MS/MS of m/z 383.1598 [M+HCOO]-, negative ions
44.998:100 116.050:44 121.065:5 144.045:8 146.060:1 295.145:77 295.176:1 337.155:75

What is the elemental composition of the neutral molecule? C20H22N2O3. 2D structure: COc1cc(C)cc(CNC(=O)C2Cc3ccccc3N2C(C)=O)c1. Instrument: Orbitrap ID-X. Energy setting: stepped or merged NCE 15/20/60.
